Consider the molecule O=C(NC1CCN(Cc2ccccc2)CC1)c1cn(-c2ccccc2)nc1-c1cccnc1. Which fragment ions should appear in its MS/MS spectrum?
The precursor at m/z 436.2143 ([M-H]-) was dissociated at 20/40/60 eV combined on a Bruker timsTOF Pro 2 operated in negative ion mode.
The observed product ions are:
INTENSE (> 30 %): m/z 220.0888 [C14H10N3-] 436.2143 [C27H26N5O-]
MODERATE (5–30 %): m/z 116.0505 [C8H6N-] 143.0618 [C9H7N2-]
